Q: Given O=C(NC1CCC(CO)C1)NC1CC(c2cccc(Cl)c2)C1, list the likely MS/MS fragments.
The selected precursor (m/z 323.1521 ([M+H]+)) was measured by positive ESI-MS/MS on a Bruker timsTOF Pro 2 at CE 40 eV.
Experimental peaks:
MZ	norm. int.	Ion
77.0396	44	C6H5+
79.0554	222	C6H7+
81.0710	999	C6H9+
98.0972	51	C6H12N+
99.0819	40	C6H11O+
116.1079	606	C6H14NO+
125.0161	91	C7H6Cl+
128.0626	36	C10H8+
129.0707	247	C10H9+
130.0780	387	C10H10+
139.0320	25	C8H8Cl+
165.0476	375	C10H10Cl+
225.0799	28	C11H14ClN2O+
CCS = 179.6
